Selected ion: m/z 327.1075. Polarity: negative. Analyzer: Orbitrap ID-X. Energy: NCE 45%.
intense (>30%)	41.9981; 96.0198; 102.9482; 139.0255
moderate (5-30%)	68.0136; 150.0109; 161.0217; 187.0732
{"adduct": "[M-H]-", "formula": "C14H15F3N4O2", "smiles": "CC(C)(C(=O)NCc1n[nH]c(=O)[nH]1)c1cccc(C(F)(F)F)c1"}
